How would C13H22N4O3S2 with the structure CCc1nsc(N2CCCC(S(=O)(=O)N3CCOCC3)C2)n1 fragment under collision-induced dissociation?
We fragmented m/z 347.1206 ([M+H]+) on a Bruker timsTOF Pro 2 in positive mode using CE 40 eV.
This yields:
m/z (Th) & norm. int. \\
71.9907 & 2 \\
82.0658 & 4 \\
83.0731 & 2 \\
88.0219 & 5 \\
108.0685 & 7 \\
109.0762 & 12 \\
113.0171 & 2 \\
114.0375 & 26 \\
115.0364 & 3 \\
141.0483 & 25 \\
142.0441 & 47 \\
168.0592 & 18 \\
196.0906 & 100 \\
347.1210 & 3 \\
Collision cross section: 173.0
